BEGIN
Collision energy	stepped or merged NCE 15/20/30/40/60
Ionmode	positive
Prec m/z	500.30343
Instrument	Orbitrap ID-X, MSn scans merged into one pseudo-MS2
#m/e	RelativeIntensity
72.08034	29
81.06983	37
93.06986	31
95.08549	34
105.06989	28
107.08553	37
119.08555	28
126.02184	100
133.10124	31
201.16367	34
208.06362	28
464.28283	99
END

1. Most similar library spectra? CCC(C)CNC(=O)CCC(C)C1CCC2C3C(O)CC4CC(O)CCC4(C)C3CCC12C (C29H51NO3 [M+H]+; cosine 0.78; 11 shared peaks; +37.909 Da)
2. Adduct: [M+H]+
3. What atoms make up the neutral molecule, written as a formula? C26H45NO6S
4. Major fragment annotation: 464.28283 C26H42NO4S+, 201.16367 C15H21+, 133.10124 C10H13+, 126.02184 C2H8NO3S+, 107.08553 C8H11+, 95.08549 C7H11+, 93.06986 C7H9+, 81.06983 C6H9+
5. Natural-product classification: Terpenoids / Steroids
6. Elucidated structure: C(C)(CCC(=O)NCCS(=O)(=O)O)C1CCC2C3C(O)CC4CC(O)CCC4(C)C3CCC12C
7. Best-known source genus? Homo
